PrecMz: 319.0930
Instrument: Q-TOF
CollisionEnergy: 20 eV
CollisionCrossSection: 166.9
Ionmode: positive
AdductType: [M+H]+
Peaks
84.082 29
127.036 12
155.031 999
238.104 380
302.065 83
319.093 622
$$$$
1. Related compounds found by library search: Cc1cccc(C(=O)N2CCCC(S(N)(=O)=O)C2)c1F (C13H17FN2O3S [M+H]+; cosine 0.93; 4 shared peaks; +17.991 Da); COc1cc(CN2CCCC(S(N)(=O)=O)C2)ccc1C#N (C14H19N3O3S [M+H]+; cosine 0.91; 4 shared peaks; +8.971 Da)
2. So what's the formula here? C13H16F2N2O3S
3. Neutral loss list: H3N (ammonia) to 302.065
4. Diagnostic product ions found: 84.082 = tetrahydropyridinium (piperidine type)
5. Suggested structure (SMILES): NS(=O)(=O)C1CCCN(C(=O)c2ccc(C(F)F)cc2)C1
